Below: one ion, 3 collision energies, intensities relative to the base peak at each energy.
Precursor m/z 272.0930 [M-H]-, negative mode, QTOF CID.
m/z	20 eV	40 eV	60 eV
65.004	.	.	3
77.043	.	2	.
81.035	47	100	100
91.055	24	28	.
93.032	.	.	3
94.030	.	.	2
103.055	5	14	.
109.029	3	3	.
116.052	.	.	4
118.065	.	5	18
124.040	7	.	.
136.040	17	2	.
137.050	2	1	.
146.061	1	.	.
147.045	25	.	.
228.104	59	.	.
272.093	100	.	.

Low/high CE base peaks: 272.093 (C15H14NO4-) / 81.035 (C5H5O-).
{"formula": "C15H15NO4", "smiles": "Cc1ccc(C(=O)NC(Cc2ccccc2)C(=O)O)o1"}
